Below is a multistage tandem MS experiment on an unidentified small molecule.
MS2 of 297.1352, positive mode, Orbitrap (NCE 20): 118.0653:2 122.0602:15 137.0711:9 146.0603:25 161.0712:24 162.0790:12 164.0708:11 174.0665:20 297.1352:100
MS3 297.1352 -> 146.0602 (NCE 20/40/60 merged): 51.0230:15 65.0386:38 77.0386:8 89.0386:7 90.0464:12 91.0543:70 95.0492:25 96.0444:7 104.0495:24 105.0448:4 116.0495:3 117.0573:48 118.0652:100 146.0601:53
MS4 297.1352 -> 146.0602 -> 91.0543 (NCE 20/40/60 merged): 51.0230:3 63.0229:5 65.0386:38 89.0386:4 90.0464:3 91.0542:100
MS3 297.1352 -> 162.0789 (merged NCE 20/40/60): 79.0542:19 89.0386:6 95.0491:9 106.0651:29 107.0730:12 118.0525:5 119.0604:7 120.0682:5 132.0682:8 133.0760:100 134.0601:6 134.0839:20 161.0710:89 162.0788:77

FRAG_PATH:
C16H17N4O2+ -(C7H9N3O)-> C9H8NO+ -(C2HNO)-> C7H7+
C16H17N4O2+ -(C7H7N2O)-> C9H10N2O+
Note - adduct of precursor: [M+H]+
Empirical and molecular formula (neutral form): C16H16N4O2
2D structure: Cc1cc(N=Nc2ccc3c(c2)CCC(=O)N3)c(N)cc1O
